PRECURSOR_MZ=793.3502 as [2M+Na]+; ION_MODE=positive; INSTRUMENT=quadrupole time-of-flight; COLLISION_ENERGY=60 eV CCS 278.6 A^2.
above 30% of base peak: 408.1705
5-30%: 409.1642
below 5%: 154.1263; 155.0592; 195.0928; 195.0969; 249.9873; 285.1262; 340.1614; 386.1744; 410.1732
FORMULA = C21H24FN3O3
SMILES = Cc1cc2c(cc1C)OC(C(=O)NCc1cnc(N3CCOCC3)c(F)c1)C2
NAME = N-{[5-fluoro-6-(morpholin-4-yl)pyridin-3-yl]methyl}-5,6-dimethyl-2,3-dihydro-1-benzofuran-2-carboxamide
